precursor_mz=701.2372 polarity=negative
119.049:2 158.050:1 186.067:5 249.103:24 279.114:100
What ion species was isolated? [2M-H]-
Composition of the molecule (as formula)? C19H17N3O4
Structure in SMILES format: COc1ccc(CNC(=O)c2ccc(-n3cccn3)cc2)cc1C(=O)O
Compound: 2-methoxy-5-({[4-(1H-pyrazol-1-yl)phenyl]formamido}methyl)benzoic acid
Instrument: Bruker timsTOF Pro 2
Collision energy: 60 eV
Collision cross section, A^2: 259.4
